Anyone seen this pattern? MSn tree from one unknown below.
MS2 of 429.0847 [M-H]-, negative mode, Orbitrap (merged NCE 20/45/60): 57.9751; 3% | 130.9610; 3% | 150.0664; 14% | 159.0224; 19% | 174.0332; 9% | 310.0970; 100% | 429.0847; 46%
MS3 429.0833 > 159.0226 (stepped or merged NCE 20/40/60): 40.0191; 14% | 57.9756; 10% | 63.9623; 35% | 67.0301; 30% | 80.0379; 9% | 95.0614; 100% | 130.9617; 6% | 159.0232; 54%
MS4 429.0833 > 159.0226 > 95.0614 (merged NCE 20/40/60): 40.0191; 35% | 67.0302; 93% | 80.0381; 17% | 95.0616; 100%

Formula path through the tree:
C15H21N6O3S3- -(C10H14N4OS2)-> C5H7N2O2S- -(O2S)-> C5H7N2-
{"formula": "C15H22N6O3S3", "smiles": "CCSc1nnc(NC(=O)C2CCN(S(=O)(=O)c3cn(CC)cn3)CC2)s1", "name": "1-[(1-ETHYL-1H-IMIDAZOL-4-YL)SULFONYL]-N-[5-(ETHYLSULFANYL)-1,3,4-THIADIAZOL-2-YL]PIPERIDINE-4-CARBOXAMIDE"}
